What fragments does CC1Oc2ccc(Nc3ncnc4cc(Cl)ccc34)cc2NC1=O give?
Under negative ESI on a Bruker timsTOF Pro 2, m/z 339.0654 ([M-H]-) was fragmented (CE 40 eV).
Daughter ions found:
mz  I(rel)
178.0174  25
178.0251  22
228.0352  17
256.0284  13
257.0260  10
257.0323  12
267.0232  61
282.0274  12
283.0384  100
283.0519  15
284.0475  11
296.0578  34
CCS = 180.0
